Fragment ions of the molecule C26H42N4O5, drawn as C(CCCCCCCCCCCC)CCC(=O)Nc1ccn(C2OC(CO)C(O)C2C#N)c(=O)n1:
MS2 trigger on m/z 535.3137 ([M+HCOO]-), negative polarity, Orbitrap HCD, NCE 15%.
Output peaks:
489.306 (999)(C26H41N4O5-) 348.264 (695)
